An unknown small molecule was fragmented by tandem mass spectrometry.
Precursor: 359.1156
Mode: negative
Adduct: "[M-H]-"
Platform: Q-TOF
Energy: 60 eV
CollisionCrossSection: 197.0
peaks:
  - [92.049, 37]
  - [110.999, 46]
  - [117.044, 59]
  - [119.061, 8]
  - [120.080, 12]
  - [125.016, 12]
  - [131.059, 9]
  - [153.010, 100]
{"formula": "C19H21ClN2O3", "smiles": "c1(Cl)cccc(C2CN(Cc3ncccc3C(=O)O)C(C)(C)CO2)c1"}
